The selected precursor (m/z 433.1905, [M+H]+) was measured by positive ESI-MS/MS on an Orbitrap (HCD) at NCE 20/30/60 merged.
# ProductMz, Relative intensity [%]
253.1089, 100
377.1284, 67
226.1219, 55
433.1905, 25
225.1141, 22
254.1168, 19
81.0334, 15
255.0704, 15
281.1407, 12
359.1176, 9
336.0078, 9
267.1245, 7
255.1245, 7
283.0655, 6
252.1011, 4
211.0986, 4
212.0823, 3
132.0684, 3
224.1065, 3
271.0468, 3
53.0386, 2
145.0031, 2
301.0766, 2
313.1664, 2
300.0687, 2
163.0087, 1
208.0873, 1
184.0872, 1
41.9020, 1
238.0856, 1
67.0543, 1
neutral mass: 432.1831
candidate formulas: C21H28N4O4S (+0.2 ppm), C16H26ClF5N6 (+1.1 ppm), C13H32N6O6S2 (+1.7 ppm), C21H26ClFN6O (-1.9 ppm), C16H28F4N4O3S (+3.2 ppm); 81 CHNOPSFCl formulas within 5 ppm
formula: C21H28N4O4S
neutral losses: C4H8 (butene) to 377.1284
groups: sulfone; methoxy; benzene ring; pyridine; pyrazole
smiles: COCCOc1cc2nccc(Nc3n[nH]c(C)c3C)c2cc1S(=O)(=O)C(C)(C)C
name: RIP2 kinase inhibitor 2
